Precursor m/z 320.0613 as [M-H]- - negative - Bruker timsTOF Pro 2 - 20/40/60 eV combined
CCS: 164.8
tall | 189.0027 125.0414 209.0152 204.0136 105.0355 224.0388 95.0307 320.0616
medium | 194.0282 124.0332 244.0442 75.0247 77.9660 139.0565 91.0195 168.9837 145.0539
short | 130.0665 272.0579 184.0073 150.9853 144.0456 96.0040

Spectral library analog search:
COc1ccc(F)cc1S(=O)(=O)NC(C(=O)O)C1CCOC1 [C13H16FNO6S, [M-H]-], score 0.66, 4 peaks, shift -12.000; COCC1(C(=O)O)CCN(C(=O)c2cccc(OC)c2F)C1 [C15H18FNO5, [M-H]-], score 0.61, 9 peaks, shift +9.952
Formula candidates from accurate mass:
C12H16FNO6S (+1.1 ppm), C11H14F2N3O4P (-1.3 ppm), C7H11F4N5O5 (-3.3 ppm), C14H16N3O2PS (-4.7 ppm), C18H9F2N3O (-8.7 ppm); 67 CHNOPSFCl formulas within 10 ppm
Determine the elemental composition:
C12H16FNO6S
Assign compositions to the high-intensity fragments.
244.0442 C10H11FNO3S-, 224.0388 C10H10NO3S-, 209.0152 C9H7NO3S-, 204.0136 C7H7FNO3S-, 189.0027 C7H6FO3S-, 125.0414 C7H6FO-, 124.0332 C7H5FO-, 95.0307 C6H4F-
In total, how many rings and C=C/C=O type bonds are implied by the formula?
5
In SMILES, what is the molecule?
COCC(C)(NS(=O)(=O)c1cccc(OC)c1F)C(=O)O
Identified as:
2-(2-fluoro-3-methoxybenzenesulfonamido)-3-methoxy-2-methylpropanoic acid
